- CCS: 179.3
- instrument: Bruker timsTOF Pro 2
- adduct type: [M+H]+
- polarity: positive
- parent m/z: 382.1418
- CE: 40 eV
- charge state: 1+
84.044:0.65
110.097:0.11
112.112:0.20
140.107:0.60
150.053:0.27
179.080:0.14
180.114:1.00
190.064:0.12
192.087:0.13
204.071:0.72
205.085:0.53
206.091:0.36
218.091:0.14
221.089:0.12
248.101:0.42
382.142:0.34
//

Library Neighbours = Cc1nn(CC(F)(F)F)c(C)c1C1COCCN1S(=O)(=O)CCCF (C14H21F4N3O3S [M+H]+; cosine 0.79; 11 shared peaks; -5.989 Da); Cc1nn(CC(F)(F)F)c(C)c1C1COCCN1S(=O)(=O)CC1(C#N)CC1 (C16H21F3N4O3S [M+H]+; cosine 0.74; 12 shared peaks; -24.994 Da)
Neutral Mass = 381.1334
Formula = C15H22F3N3O3S
Precursor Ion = C15H23F3N3O3S+
Fragments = 248.101 C10H13F3N3O+; 218.091 C9H11F3N3+; 204.071 C8H14NO3S+; 179.080 C7H10F3N2+; 84.044 C4H6NO+
Rdbe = 5
Smiles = Cc1nn(CC(F)(F)F)c(C)c1C1COCCN1S(=O)(=O)C1(C)CC1
Name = 3-[3,5-dimethyl-1-(2,2,2-trifluoroethyl)-1H-pyrazol-4-yl]-4-[(1-methylcyclopropyl)sulfonyl]morpholine
